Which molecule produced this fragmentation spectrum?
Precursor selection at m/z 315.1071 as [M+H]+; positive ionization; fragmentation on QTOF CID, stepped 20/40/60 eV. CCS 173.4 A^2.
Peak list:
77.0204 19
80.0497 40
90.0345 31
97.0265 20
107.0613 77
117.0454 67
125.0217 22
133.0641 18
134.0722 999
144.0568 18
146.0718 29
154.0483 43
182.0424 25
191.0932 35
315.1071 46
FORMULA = C13H13F3N4O2
SMILES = O=C(CCC(F)(F)F)NCC(=O)Nc1ccc2c[nH]nc2c1
